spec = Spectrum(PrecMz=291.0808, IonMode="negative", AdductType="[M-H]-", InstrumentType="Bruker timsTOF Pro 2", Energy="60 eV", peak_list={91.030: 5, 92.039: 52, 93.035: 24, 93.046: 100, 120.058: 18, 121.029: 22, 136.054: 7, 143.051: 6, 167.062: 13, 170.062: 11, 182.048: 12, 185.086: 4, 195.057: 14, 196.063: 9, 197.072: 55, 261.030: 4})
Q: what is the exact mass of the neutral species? 292.0882. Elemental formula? C14H16N2O3S. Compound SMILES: CCc1cc(S(=O)(=O)Nc2ccncc2)ccc1OC.
